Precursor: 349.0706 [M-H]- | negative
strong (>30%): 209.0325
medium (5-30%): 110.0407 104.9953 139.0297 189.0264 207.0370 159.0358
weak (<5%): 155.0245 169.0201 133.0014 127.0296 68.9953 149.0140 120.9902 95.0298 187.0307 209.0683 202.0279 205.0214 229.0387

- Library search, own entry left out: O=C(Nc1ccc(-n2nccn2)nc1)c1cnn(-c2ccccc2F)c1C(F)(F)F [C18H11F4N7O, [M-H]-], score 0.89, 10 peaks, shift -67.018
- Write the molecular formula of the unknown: C16H10F4N4O
- Which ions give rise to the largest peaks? 209.0325 C10H4F3N2-; 189.0264 C10H3F2N2-; 169.0201 C10H2FN2-; 159.0358 C9H4FN2-; 139.0297 C9H3N2-
- Degree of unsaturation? 12
- Putative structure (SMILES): c1ccc(-n2ncc(C(=O)Nc3ccncc3)c2C(F)(F)F)c(F)c1
- Instrument: Orbitrap ID-X
- CE: NCE 60
